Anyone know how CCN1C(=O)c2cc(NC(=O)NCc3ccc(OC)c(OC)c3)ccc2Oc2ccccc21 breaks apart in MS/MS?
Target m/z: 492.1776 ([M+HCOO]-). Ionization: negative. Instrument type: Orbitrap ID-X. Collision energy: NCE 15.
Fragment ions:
[446.171,100] <C25H24N3O5-> | [253.097,29] <C15H13N2O2-> | [44.998,12]
